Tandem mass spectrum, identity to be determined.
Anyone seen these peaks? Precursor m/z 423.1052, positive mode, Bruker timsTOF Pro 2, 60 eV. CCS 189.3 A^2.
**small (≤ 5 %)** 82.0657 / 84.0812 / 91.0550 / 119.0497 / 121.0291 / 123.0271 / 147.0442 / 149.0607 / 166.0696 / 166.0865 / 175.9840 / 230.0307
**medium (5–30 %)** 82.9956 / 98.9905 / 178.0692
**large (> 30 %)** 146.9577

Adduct [M+H]+ -> M = 423.1052 - 1.0073 = 422.0979 Da
257 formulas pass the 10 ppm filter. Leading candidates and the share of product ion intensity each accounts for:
C12H19F4N4O6P +0.2 ppm, 100%
C16H23FN2O6S2 -0.6 ppm, 100%
C15H19FN2O11 +1.5 ppm, 100%
C19H22N2O5S2 +2.2 ppm, 100%
Fragment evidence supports C19H22N2O5S2 and C15H19FN2O11 equally; accepted formula C19H22N2O5S2 at +2.2 ppm with RDBE 10.
Product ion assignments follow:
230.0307 C9H12NO2S2+, loss of C10H11NO3
175.9840 C5H6NO2S2+, loss of C14H17NO3
146.9577 C4H3O2S2+, loss of C15H20N2O3
82.9956 C4H3S+, loss of C15H20N2O5S
Observed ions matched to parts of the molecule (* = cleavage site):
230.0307 *C1CCCN(S(=O)(=O)c2cccs2)C1
146.9577 *S(=O)(=O)c1cccs1
82.9956 *c1cccs1
The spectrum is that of N-[(2,3-dihydro-1,4-benzodioxin-2-yl)methyl]-1-(thiophene-2-sulfonyl)piperidine-3-carboxamide, C19H22N2O5S2, SMILES O=C(NCC1COc2ccccc2O1)C1CCCN(S(=O)(=O)c2cccs2)C1.
